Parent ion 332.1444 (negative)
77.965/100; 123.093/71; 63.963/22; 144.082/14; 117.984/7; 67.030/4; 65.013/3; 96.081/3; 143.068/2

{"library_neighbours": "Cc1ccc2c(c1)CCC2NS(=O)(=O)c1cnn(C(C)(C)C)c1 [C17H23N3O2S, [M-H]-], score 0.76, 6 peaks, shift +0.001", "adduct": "[M-H]-", "neutral_mass": "333.1511", "formula": "C17H23N3O2S", "fragments": "144.082 C10H10N-; 123.093 C7H11N2-; 77.965 NO2S-; 67.030 C3H3N2-; 63.963 O2S-", "smiles": "Cc1ccc2c(c1)CCC2NS(=O)(=O)c1cnn(CC(C)C)c1", "instrument": "Bruker timsTOF Pro 2", "collision_energy": "60 eV", "ccs": "186.3"}
